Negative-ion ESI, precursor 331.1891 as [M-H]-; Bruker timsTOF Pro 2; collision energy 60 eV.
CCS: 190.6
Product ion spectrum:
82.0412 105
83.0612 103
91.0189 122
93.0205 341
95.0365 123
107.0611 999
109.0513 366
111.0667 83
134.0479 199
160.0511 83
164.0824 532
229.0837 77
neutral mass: 332.1961
precursor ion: C16H23N6O2-
fragments: 164.0824 C8H10N3O-; 109.0513 C4H5N4-; 107.0611 C6H7N2-; 83.0612 C4H7N2-; 82.0412 C3H4N3-
formula: C16H24N6O2
rdbe: 8
groups: amide; pyrazole
smiles: CC1Cc2c(C(=O)N(C)Cc3nncn3C(C)C)n[nH]c2C(C)O1
